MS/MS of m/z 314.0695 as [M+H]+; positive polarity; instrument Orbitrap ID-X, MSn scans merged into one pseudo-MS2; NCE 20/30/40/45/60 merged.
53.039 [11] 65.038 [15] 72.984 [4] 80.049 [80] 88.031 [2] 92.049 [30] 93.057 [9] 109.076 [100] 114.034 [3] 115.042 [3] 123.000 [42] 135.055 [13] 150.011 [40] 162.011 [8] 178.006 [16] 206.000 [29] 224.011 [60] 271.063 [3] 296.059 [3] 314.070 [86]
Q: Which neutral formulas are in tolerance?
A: C7H14ClFN7O2P (+1.0 ppm), C16H12ClN3O2 (+1.3 ppm), C15H12N3O3P (+1.9 ppm), C10H16FNO7S (-3.0 ppm); 30 CHNOPSFCl formulas within 5 ppm
Q: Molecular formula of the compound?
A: C16H12ClN3O2
Q: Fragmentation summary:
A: 206.000 C10H5ClNO2+; 150.011 C8H5ClN+; 109.076 C6H9N2+; 92.049 C6H6N+; 80.049 C5H6N+
Q: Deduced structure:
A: O=C(NCc1cccnc1)c1c[nH]c2ccc(Cl)cc2c1=O
